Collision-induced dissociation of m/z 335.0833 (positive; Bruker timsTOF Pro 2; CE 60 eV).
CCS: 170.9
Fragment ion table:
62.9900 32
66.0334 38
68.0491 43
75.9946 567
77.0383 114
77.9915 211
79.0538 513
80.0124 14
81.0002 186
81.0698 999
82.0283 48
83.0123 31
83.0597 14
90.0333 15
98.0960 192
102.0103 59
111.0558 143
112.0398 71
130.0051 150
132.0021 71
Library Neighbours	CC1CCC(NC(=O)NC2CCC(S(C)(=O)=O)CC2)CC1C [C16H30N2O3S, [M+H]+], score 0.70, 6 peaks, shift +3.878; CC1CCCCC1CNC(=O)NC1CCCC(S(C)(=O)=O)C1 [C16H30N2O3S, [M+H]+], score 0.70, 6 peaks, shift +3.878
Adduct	[M+H]+
Formula	C13H19ClN2O4S
Smiles	Cc1noc(Cl)c1CC(=O)NC1CCCC(S(C)(=O)=O)C1
